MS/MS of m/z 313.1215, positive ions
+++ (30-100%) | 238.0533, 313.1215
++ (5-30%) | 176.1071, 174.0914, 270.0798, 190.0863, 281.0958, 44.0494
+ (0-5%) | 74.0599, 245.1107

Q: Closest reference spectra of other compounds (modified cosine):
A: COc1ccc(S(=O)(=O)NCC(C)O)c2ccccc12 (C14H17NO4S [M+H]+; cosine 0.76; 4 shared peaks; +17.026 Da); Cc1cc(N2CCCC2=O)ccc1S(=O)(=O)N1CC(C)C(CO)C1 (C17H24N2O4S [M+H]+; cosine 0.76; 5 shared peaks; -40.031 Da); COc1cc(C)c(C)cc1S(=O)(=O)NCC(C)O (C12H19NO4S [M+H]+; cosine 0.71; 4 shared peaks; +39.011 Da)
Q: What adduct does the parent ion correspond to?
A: [M+H]+
Q: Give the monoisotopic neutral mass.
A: 312.1144
Q: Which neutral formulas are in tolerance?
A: C14H20N2O4S (-0.5 ppm), C12H14F2N6O2 (-1.3 ppm), C12H22FO6P (+1.3 ppm); 24 CHNOPSFCl formulas within 5 ppm
Q: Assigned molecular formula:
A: C14H20N2O4S
Q: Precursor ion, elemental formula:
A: C14H21N2O4S+
Q: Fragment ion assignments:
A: 281.0958 C13H17N2O3S+; 270.0798 C12H16NO4S+; 238.0533 C11H12NO3S+; 176.1071 C11H14NO+; 174.0914 C11H12NO+; 44.0494 C2H6N+
Q: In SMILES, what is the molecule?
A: c1(S(=O)(=O)NCCOC)ccc(N2CCCCC2=O)cc1
Q: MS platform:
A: Orbitrap ID-X
Q: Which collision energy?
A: NCE 20
